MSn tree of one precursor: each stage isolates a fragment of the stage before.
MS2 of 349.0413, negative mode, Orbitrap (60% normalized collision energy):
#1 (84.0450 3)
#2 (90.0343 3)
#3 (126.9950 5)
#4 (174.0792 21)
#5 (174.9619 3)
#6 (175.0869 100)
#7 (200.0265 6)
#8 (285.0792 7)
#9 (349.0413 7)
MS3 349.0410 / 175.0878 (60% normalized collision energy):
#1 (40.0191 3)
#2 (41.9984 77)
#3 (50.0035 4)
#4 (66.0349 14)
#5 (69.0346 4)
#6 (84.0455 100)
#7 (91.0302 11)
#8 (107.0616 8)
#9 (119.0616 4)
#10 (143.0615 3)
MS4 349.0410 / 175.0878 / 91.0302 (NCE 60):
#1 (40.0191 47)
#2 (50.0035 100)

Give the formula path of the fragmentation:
C16H14ClN2O3S-, minus C6H3ClO2S gives C10H11N2O-
- Precursor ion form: [M-H]-
- Chemical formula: C16H15ClN2O3S
- Can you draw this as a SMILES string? Clc1cccc(S(=O)(=O)Nc2cccc(N3CCCC3=O)c2)c1
